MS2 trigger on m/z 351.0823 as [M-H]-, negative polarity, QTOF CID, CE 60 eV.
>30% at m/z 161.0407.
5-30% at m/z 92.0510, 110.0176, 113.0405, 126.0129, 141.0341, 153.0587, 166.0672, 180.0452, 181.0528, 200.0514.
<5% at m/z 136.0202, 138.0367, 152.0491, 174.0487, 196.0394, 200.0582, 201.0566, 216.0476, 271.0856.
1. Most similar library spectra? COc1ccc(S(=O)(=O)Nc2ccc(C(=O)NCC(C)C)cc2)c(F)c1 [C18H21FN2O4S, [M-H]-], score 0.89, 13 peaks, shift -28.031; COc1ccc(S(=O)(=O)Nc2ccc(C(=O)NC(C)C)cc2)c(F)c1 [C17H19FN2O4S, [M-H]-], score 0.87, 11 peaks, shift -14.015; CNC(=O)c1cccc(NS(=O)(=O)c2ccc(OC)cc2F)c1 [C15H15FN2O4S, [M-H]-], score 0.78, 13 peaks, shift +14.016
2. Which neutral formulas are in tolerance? C16H17FN2O4S (+0.8 ppm), C14H19F3N2OS2 (+1.4 ppm), C17H18F2N2S2 (+4.6 ppm), C9H18ClN8O3P (-9.2 ppm); 116 CHNOPSFCl formulas within 10 ppm
3. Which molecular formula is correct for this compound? C16H17FN2O4S
4. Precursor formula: C16H16FN2O4S-
5. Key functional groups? amide, methoxy, aniline nitrogen, sulfonamide, benzene ring, aryl fluoride
6. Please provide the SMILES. CCNC(=O)c1ccc(NS(=O)(=O)c2ccc(OC)cc2F)cc1
